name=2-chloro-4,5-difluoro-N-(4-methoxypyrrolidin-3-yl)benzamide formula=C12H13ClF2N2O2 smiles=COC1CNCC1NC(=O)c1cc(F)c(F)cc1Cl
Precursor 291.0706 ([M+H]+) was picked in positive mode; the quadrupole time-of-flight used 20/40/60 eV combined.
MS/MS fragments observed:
68.0499; 951 <C4H6N+>
96.9844; 70
100.0760; 52 <C5H10NO+>
112.0122; 51 <C6H2F2+>
146.9812; 297 <C6H2ClF2+>
174.9775; 646 <C7H2ClF2O+>
192.0027; 96 <C7H5ClF2NO+>
259.0446; 327 <C11H10ClF2N2O+>
291.0711; 1000 <C12H14ClF2N2O2+>
